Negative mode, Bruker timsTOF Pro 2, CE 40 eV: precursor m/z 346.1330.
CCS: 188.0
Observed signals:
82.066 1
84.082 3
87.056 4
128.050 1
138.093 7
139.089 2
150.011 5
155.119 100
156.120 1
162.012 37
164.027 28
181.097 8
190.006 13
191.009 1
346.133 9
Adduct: [M-H]-
Give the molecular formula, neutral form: C18H22ClN3O2
Give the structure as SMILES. CC(NC(=O)Cc1c[nH]c2cc(Cl)ccc12)C(=O)NC1CCCC1
